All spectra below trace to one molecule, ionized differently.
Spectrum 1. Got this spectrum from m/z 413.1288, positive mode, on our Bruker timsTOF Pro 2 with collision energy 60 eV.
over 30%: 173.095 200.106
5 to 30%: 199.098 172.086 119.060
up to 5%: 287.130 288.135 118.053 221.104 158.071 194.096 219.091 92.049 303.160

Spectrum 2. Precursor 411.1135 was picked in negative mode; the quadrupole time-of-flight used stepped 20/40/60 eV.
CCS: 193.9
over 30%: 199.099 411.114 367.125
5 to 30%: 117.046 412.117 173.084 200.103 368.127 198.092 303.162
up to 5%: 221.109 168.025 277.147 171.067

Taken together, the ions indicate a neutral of 412.1215 from 413.1288 as [M+H]+; 412.1208 from 411.1135 as [M-H]-.
{"formula": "C20H20N4O4S", "fragments": "from the [M+H]+ precursor, 199.098 C11H11N4+; 172.086 C10H10N3+", "smiles": "Cc1cc(C(=O)O)cc(S(=O)(=O)Nc2cccc(-c3nnc4n3CCC4)c2)c1C"}
